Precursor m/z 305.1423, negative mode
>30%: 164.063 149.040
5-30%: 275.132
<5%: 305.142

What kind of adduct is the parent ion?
[M-H]-
Formula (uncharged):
C15H19FN4O2
Which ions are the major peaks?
275.132 C14H16FN4O-, 164.063 C8H7FN3-
Double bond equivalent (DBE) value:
8
Structure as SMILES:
CCN1CCOCC1C(=O)Nc1nc2cc(F)ccc2n1C
Instrument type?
Bruker timsTOF Pro 2
Collision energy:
40 eV
CCS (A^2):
172.8
